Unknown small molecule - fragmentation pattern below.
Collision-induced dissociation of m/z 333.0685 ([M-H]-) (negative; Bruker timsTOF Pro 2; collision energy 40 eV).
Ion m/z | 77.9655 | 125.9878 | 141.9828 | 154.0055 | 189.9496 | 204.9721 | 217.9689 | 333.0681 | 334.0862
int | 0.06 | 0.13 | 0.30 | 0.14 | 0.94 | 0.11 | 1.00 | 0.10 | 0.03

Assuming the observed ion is [M-H]-, M is 333.0685 + 1.0073 = 334.0758 Da.
100 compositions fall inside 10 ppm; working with C13H19ClN2O4S (+1.1 ppm; RDBE 5).
Peak-by-peak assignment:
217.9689 C7H5ClNO3S-, loss of C6H13NO
189.9496 C6H3ClO3S-, loss of C7H15N2O
77.9655 NO2S-, loss of C13H18ClNO2
Cleavage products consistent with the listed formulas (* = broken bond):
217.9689 *NS(=O)(=O)c1ccc(Cl)c(OC)c1
189.9496 *Oc1cc(S(*)(=O)=O)ccc1Cl
77.9655 *NS(*)(=O)=O
Record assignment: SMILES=COc1cc(S(=O)(=O)NCCN2CCOCC2)ccc1Cl; formula=C13H19ClN2O4S
